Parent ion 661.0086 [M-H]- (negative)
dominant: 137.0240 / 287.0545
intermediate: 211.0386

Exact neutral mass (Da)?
662.0157
Chemical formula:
C27H22N2O10S4
Formula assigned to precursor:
C27H21N2O10S4-
Seeing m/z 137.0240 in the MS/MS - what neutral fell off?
C20H16N2O7S4
Structure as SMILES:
O=C1N(C)C2SSSSC13C(O)C1=COC=CC(OC(=O)c4ccc(OC)c(Oc5cc(C=O)ccc5O)c4)C1N3C2=O
What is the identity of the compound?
Secoemestrin C
Occurs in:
Aspergillus foveolatus
MS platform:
Orbitrap ID-X
CE:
stepped or merged NCE 15/20/60
